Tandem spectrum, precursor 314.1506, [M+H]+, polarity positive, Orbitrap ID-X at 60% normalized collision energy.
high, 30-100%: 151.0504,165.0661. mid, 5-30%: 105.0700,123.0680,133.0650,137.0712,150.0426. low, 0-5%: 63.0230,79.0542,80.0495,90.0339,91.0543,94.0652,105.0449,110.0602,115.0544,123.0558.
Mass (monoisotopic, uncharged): 313.1426. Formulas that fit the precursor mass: C12H22F3N3OS (-0.8 ppm), C11H25Cl2N5O (-0.9 ppm), C9H21ClFN7O2 (+1.3 ppm), C17H19N3O3 (+2.2 ppm); 16 CHNOPSFCl formulas within 5 ppm. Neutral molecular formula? C17H19N3O3. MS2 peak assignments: 165.0661 C8H9N2O2+, 151.0504 C7H7N2O2+, 150.0426 C7H6N2O2+, 137.0712 C7H9N2O+, 133.0650 C9H9O+, 123.0680 C7H9NO+, 105.0700 C8H9+, 105.0449 C6H5N2+. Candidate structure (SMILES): C(NC(=O)NC1c2ccccc2CC1O)c1ccnc(OC)c1.
